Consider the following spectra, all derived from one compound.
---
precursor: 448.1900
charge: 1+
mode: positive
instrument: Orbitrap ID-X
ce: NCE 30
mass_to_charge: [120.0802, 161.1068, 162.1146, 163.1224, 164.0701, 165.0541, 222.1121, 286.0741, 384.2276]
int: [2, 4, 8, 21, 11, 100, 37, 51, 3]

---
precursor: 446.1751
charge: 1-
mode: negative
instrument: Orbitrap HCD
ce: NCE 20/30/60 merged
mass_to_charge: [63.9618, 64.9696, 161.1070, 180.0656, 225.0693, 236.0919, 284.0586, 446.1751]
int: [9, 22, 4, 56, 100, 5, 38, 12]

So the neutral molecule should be 447.1827 from 448.1900 as [M+H]+; 447.1824 from 446.1751 as [M-H]-.
Candidate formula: C22H29N3O5S. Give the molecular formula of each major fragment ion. from the [M+H]+ precursor, 286.0741 C12H16NO5S+; 222.1121 C12H16NO3+; 165.0541 C9H9O3+; 164.0701 C9H10NO2+; 163.1224 C10H15N2+. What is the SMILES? COc1cc(OC)cc(C(=O)NCCCS(=O)(=O)N2CCN(c3ccccc3)CC2)c1.
